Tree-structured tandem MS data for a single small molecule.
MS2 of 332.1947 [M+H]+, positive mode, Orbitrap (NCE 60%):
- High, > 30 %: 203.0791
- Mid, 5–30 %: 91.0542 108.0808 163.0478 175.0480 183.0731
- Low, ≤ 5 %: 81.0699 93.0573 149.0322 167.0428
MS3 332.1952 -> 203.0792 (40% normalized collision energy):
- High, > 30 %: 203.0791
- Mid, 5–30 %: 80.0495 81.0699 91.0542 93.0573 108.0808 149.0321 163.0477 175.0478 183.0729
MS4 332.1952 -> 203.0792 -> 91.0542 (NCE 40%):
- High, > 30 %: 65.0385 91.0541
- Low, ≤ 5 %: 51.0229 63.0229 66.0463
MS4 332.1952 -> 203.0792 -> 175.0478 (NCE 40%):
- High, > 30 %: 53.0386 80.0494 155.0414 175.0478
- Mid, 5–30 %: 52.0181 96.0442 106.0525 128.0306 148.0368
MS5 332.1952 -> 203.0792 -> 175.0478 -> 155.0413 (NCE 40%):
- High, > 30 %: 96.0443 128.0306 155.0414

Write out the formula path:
C16H25F3N3O+ -(C7H15NO)-> C9H10F3N2+ -(C2H4)-> C7H6F3N2+ -(FH)-> C7H5F2N2+
FORMULA	C16H24F3N3O
SMILES	CC1(C)CC(NCc2nc(C(F)(F)F)n3c2CCCC3)CCO1
